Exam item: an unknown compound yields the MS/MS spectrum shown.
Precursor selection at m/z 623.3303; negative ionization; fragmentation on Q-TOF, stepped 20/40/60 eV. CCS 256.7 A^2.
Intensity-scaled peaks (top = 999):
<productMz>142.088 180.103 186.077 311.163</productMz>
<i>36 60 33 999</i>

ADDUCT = [2M-H]-
FORMULA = C15H24N2O5
SMILES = COCCN1CC(C(=O)NC2CCC(C(=O)O)CC2)CC1=O
